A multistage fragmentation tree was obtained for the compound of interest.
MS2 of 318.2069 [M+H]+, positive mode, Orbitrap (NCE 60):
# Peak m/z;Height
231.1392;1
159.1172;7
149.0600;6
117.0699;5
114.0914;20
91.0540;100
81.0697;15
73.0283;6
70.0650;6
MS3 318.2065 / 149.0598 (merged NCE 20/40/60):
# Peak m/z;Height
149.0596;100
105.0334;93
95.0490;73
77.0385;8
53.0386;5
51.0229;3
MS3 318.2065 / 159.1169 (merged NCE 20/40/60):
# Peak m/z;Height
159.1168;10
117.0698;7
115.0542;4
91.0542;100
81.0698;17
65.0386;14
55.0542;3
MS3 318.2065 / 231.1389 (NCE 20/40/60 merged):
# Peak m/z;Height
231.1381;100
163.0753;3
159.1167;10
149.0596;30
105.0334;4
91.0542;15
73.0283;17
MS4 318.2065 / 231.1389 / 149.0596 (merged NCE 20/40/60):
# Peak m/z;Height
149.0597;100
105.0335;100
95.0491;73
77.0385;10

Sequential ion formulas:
C19H28NO3+, minus C10H19NO gives C9H9O2+
C19H28NO3+, minus C7H13NO3 gives C12H15+
C19H28NO3+, minus C4H9NO gives C15H19O2+, minus C6H10 gives C9H9O2+
Which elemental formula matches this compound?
C19H27NO3
What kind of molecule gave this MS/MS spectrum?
Organoheterocyclic compounds > Oxazinanes > Morpholines
In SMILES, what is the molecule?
O=C(OCCN1CCOCC1)C1(c2ccccc2)CCCCC1
